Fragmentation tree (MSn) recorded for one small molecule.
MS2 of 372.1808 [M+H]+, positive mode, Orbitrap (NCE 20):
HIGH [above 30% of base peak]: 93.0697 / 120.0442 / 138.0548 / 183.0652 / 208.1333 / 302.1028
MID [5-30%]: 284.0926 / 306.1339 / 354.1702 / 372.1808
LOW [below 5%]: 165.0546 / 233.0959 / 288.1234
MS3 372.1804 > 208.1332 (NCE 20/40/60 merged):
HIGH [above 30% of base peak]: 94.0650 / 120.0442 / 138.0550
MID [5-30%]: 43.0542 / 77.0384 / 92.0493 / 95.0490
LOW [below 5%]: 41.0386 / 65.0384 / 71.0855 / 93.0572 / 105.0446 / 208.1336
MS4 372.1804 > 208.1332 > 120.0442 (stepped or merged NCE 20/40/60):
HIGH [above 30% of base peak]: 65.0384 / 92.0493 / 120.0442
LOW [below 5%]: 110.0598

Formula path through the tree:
C21H26NO5+ -(C9H8O3)-> C12H18NO2+ -(C5H12O)-> C7H6NO+
Provide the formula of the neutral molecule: C21H25NO5. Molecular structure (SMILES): CCCCCOC(=O)c1ccc(NC(=O)C2C3CC4OC(=O)C2C4C3)cc1.
